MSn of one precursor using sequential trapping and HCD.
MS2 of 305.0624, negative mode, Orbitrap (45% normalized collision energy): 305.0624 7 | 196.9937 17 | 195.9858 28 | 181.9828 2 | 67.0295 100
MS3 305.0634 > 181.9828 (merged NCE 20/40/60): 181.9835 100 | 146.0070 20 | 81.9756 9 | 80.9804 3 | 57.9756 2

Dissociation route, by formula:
C14H14ClN4S- -(C6H9N3)-> C8H5ClNS-
- PRECURSOR_TYPE: [M-H]-
- Which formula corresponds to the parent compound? C14H15ClN4S
- Putative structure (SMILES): Cc1cc(Cl)cc2sc(NCCCn3ccnc3)nc12
